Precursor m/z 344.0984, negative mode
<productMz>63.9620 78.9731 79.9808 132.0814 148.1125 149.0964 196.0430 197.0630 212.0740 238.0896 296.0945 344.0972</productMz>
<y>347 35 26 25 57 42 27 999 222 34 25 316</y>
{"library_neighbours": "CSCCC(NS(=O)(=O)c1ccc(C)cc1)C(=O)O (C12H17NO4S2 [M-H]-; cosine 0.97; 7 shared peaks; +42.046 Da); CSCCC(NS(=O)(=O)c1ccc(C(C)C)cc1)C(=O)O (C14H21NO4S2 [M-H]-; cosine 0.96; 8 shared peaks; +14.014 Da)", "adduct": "[M-H]-", "formula": "C15H23NO4S2", "fragments": "238.0896 C12H16NO2S-; 212.0740 C10H14NO2S-; 197.0630 C10H13O2S-; 78.9731 HNO2S-; 63.9620 O2S-", "groups": "carboxylic acid; sulfonamide; thioether; benzene ring", "smiles": "CSCCC(NS(=O)(=O)c1ccc(C(C)(C)C)cc1)C(=O)O", "name": "((4-(tert-butyl)phenyl)sulfonyl)methionine", "instrument": "Orbitrap ID-X, MSn scans merged into one pseudo-MS2", "collision_energy": "merged NCE 20/30/40/60"}
